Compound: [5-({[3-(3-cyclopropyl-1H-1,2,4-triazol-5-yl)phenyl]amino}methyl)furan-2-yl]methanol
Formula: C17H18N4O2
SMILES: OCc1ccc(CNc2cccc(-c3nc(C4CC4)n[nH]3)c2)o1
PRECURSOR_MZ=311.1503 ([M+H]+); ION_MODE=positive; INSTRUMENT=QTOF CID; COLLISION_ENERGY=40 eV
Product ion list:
strong (>30%): 168.057 169.064 173.096 184.088 200.107 235.097 236.105 250.123 251.130 265.147
medium (5-30%): 156.081 169.077 170.073 183.092 199.099 211.097 224.105 237.112 238.123 249.114
CCS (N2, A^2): 172.9
